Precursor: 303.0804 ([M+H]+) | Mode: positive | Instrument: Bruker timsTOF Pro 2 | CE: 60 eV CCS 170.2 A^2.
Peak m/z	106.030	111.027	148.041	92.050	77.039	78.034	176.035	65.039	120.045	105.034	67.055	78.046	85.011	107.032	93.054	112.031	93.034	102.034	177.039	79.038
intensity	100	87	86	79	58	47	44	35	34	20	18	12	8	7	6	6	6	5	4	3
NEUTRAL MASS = 302.0725
FORMULA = C15H14N2O3S
PRECURSOR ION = C15H15N2O3S+
SMILES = O=C1COc2cc(C(=O)NCCc3ccsc3)ccc2N1
